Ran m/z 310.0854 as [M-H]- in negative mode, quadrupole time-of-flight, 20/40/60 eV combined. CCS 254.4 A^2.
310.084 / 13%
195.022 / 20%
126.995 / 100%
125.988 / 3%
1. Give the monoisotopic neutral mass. 311.0924
2. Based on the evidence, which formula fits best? C15H18ClNO4
3. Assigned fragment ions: 195.022 C10H8ClO2-, 126.995 C6H4ClO-
4. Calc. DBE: 7
5. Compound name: 1-[2-(2-chlorophenoxy)butanoyl]pyrrolidine-2-carboxylic acid
6. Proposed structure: CCC(Oc1ccccc1Cl)C(=O)N1CCCC1C(=O)O
